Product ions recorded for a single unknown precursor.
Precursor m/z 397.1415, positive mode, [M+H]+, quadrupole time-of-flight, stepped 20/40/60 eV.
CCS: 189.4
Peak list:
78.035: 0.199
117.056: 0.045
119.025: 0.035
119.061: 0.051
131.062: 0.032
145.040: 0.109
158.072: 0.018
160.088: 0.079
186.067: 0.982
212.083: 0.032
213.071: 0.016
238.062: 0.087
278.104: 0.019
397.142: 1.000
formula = C22H16N6O2
smiles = Cc1c(C(=O)Nc2ccc(Oc3cccc(C#N)c3)nc2)cnn1-c1ccccn1
name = N-[6-(3-cyanophenoxy)pyridin-3-yl]-5-methyl-1-(pyridin-2-yl)-1H-pyrazole-4-carboxamide
